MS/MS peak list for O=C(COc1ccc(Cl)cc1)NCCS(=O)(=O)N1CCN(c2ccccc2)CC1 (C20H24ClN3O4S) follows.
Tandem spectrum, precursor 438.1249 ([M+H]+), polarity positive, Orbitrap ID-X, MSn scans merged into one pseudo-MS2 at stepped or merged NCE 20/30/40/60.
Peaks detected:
m/z 120.0806[1.00] (C8H10N+); 163.1229[0.96] (C10H15N2+); 276.0091[0.60] (C10H11ClNO4S+); 141.0100[0.44] (C7H6ClO+); 438.1242[0.31] (C20H25ClN3O4S+); 162.1151[0.25] (C10H14N2+); 85.0520[0.24] (C4H7NO+); 118.0650[0.18] (C8H8N+); 212.0473[0.16] (C10H11ClNO2+); 77.0385[0.15] (C6H5+); 95.0490[0.13] (C6H7O+); 139.0056[0.11]; 91.0541[0.10] (C7H7+); 51.0229[0.10] (C4H3+); 113.0150[0.09] (C6H6Cl+); 44.0494[0.09] (C2H6N+); 167.0132[0.09]; 103.0541[0.08] (C8H7+); 75.0228[0.07] (C6H3+); 129.0100[0.05] (C6H6ClO+).
